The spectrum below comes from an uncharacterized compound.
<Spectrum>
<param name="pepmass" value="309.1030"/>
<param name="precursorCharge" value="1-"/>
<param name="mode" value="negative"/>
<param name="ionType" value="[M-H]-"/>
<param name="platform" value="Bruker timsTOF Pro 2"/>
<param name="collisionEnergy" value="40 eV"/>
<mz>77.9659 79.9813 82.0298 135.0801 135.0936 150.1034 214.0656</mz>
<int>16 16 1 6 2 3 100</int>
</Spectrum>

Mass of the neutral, [M-H]- basis: 309.1030 + 1.0073 = 310.1103 Da
Tolerance 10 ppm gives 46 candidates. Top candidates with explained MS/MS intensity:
C13H18N4O3S +1.0 ppm, 100%
C10H19FN4O4S -2.7 ppm, 100%
C11H20FN2O5P +2.9 ppm, 100%
C11H23N2O4PS -4.3 ppm, 100%
C12H23ClN2O3S -4.9 ppm, 100%
Parsimony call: C13H18N4O3S (+1.0 ppm, RDBE 7) beats C10H19FN4O4S, which covers the fragments equally but needs more heteroatom kinds.
Fragment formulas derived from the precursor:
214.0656 C8H12N3O2S-, loss of C5H5NO
79.9813 H2NO2S-, loss of C13H15N3O
77.9659 NO2S-, loss of C13H17N3O
For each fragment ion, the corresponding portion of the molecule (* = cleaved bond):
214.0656 *NS(=O)(=O)c1c2c(nn1C)CCCC2
79.9813 *NS(*)(=O)=O
77.9659 *NS(*)(=O)=O
Assigned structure Cc1oncc1CNS(=O)(=O)c1c2c(nn1C)CCCC2; molecular formula C13H18N4O3S.
